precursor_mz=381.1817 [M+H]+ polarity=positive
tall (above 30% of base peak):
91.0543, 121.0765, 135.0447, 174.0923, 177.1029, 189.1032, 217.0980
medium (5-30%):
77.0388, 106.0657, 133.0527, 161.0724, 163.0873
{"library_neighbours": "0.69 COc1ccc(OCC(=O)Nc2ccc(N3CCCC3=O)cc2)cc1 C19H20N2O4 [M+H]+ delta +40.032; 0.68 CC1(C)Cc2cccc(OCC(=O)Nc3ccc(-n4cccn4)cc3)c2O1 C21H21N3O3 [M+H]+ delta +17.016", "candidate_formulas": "C16H29ClF4O3 (+0.8 ppm), C22H24N2O4 (+2.1 ppm), C12H28N8O2S2 (-8.5 ppm); 84 CHNOPSFCl formulas within 10 ppm", "formula": "C22H24N2O4", "fragments": "217.0980 C12H13N2O2+; 174.0923 C11H12NO+; 135.0447 C8H7O2+", "smiles": "CC1(C)Cc2cccc(OCC(=O)Nc3ccc(N4CCCC4=O)cc3)c2O1", "instrument": "Bruker timsTOF Pro 2", "collision_energy": "60 eV", "ccs": "201.1"}
